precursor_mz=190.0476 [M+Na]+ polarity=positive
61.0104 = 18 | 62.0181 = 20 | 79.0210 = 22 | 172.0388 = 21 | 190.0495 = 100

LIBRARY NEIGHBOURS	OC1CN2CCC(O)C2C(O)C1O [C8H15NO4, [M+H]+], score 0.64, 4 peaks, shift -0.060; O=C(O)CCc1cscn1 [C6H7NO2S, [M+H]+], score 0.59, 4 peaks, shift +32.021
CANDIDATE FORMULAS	C8H9NO3 (+0.8 ppm), C6H11F2NS (+2.1 ppm)
FORMULA	C8H9NO3
INSTRUMENT	Orbitrap ID-X
COLLISION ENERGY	NCE 30
